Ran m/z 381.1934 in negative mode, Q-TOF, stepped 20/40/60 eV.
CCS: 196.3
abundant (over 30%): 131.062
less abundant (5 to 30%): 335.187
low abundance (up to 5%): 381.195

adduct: [M+HCOO]-
formula: C20H24N4O
smiles: c1ccc(C(C)NC(=O)NCCCn2c(C)nc3ccccc32)cc1
